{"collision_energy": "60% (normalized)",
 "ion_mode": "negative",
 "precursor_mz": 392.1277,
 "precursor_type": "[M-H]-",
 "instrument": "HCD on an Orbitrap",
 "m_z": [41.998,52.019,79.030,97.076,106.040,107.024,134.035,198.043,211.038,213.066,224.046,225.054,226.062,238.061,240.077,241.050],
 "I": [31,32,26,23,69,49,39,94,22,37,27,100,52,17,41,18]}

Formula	C18H23N3O5S
Smiles	COc1cccc(C(=O)Nc2c3c(nn2C(C)(C)C)CS(=O)(=O)C3)c1OC
